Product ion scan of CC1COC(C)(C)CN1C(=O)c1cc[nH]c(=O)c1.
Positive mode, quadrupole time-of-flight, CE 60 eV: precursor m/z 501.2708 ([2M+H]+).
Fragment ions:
big peaks, over 30%: [251.139]
mid-size peaks, 5 to 30%: [140.035	122.024	112.112	96.045]
small peaks, up to 5%: [193.096	180.068	157.074	156.103]
